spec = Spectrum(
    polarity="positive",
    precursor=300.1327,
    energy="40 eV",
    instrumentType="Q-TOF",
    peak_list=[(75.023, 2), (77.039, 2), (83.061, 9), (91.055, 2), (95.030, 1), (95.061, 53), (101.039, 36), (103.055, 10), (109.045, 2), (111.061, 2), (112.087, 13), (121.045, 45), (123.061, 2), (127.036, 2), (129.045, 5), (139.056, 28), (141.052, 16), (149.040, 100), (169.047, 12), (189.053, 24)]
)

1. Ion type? [M+H]+
2. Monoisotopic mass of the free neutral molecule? 299.1245
3. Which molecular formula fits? C14H16F3N3O
4. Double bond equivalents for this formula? 7
5. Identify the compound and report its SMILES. C(F)(F)Oc1cc(F)ccc1C(C)NCc1ccnn1C
